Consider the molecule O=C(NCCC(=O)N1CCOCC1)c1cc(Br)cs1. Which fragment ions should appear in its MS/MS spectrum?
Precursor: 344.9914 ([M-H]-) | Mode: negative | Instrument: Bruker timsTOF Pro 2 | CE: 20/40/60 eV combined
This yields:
Strong [>30%]: [78.9189 [Br-] / 160.9064 [C4H2BrS-]]
Medium [5-30%]: [203.9125 [C5H3BrNOS-] / 344.9919 [C12H14BrN2O3S-]]
Collision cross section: 171.3
